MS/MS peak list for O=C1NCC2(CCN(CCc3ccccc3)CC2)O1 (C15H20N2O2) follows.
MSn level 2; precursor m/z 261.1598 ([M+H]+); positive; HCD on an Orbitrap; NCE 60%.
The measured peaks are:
m/z 169.097 intensité 2 "C8H13N2O2+"
m/z 105.070 intensité 100 "C8H9+"
m/z 103.054 intensité 9 "C8H7+"
m/z 96.081 intensité 4 "C6H10N+"
m/z 95.049 intensité 4 "C6H7O+"
m/z 79.054 intensité 13 "C6H7+"
